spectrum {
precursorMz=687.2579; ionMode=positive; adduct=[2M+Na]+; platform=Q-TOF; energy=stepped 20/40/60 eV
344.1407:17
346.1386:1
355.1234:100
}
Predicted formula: C18H18F2N2O2.
